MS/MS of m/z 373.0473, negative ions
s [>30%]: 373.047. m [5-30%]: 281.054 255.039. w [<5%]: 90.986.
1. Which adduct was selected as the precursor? [M-H]-
2. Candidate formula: C15H13F3N2O4S
3. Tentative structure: O=C(c1cc2cccc(C(F)(F)F)c2[nH]c1=O)N1CCS(=O)(=O)CC1
4. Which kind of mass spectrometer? Orbitrap ID-X
5. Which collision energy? 20% (normalized)
